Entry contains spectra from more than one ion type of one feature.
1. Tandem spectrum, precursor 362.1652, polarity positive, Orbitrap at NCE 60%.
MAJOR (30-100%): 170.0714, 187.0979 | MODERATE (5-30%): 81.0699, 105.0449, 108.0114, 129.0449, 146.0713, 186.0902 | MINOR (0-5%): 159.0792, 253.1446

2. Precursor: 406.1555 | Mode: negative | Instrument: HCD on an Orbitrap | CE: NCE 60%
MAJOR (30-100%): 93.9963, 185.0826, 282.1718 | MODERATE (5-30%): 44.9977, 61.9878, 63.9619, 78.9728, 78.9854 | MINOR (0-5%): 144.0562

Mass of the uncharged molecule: 361.1579 from 362.1652 as [M+H]+, 361.1573 from 406.1555 as [M+HCOO]-.
Which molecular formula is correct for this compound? C17H23N5O2S
Exercise: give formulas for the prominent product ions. from the [M+HCOO]- precursor, 282.1718 C16H20N5-; 185.0826 C10H9N4-; 93.9963 CH4NO2S-; 78.9854 CH3O2S-; 63.9619 O2S-
Which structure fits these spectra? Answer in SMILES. Cc1nc(NC2CCCC2CNS(C)(=O)=O)cc(-c2ccccn2)n1
